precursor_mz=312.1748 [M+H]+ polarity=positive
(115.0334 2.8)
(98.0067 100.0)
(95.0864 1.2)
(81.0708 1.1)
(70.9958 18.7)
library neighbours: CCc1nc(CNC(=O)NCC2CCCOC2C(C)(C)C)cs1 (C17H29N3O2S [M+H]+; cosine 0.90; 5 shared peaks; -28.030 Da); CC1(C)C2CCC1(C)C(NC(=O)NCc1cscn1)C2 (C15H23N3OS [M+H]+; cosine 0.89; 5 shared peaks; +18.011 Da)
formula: C15H25N3O2S
fragments: 98.0067 C4H4NS+
smiles: s1cnc(CNC(=O)NC2CCOC(C(CC)CC)C2)c1
instrument: Bruker timsTOF Pro 2
collision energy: 60 eV
ccs: 182.0
